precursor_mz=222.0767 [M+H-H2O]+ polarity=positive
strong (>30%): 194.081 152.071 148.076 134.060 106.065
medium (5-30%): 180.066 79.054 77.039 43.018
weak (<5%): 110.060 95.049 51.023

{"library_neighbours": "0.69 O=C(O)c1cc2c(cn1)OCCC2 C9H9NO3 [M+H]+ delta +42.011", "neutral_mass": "239.0794", "formula": "C11H13NO5", "fragments": "194.081 C10H12NO3+; 152.071 C8H10NO2+; 148.076 C9H10NO+; 134.060 C8H8NO+; 106.065 C7H8N+", "class": "Organooxygen compounds / Carbonyl compounds", "smiles": "CC(=O)c1[nH]cc(CCC(=O)O)c1CC(=O)O", "name": "3-[5-acetyl-4-(carboxymethyl)-1H-pyrrol-3-yl]propanoic acid", "instrument": "Orbitrap ID-X, MSn scans merged into one pseudo-MS2", "collision_energy": "stepped or merged NCE 15/20/40/60"}
